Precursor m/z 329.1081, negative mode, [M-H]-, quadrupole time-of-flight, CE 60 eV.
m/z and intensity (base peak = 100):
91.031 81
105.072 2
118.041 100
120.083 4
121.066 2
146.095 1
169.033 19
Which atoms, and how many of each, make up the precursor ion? C16H17N4O2S-. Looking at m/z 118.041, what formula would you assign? C6H4N3-. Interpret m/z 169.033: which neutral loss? C8H8N4. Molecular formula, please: C16H18N4O2S. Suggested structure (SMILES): Cc1ccc(S(=O)(=O)NC(C)c2nnc3ccccn23)cc1C.
